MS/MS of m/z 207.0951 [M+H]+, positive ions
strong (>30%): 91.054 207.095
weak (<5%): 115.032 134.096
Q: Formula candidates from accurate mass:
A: C11H14N2S (+0.3 ppm), C10H16ClFO (+2.2 ppm), C9H16FO2P (+3.1 ppm)
Q: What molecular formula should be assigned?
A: C11H14N2S
Q: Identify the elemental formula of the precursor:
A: C11H15N2S+
Q: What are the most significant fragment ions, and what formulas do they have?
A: 134.096 C9H12N+, 115.032 C4H7N2S+, 91.054 C7H7+
Q: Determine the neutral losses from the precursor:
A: C7H8 (toluene) to 115.032
Q: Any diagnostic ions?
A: 91.054 = benzyl/tropylium
Q: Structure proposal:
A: CSC1=NCCN1Cc1ccccc1
Q: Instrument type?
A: Orbitrap ID-X
Q: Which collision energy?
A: NCE 20
